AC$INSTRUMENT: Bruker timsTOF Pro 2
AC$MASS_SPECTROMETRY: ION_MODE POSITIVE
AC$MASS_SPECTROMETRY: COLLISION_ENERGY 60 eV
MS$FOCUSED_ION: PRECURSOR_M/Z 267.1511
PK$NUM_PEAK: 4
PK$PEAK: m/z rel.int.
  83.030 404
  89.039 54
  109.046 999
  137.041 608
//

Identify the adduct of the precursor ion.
[M+H]+
Neutral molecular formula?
C14H19FN2O2
What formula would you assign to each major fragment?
137.041 C8H6FO+, 109.046 C7H6F+, 89.039 C7H5+
Groups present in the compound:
amide; primary amine; benzene ring; morpholine; aryl fluoride
Propose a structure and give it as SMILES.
Cc1ccc(C(=O)N2CCOC(C(C)N)C2)c(F)c1
